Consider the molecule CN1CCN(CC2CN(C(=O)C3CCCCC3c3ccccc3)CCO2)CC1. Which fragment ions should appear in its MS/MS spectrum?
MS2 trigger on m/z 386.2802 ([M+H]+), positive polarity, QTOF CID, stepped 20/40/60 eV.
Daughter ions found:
+++, >30%: 386.2810 [C23H36N3O2+], 91.0544 [C7H7+] | ++, 5-30%: 200.1761 [C10H22N3O+], 159.1171 [C12H15+], 81.0699 [C6H9+], 113.1075 [C6H13N2+], 117.0700 [C9H9+] | +, <5%: 100.0760 [C5H10NO+], 70.0653 [C4H8N+], 139.1230 [C8H15N2+]
Collision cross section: 189.0
